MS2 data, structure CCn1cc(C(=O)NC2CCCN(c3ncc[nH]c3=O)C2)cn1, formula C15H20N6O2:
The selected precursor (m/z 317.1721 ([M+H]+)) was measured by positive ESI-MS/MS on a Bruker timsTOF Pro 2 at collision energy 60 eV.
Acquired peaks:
95.024:100|123.056:25|124.053:8|150.067:8|97.040:3|136.051:3|69.045:2
